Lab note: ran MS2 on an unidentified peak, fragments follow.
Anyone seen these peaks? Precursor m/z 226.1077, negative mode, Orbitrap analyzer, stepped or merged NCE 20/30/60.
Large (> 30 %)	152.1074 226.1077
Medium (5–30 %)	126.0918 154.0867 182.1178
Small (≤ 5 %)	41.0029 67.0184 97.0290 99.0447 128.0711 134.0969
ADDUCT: [M-H]-
FORMULA: C11H17NO4
SMILES: O=C(O)C1CCCCN1C(=O)C1CCCO1
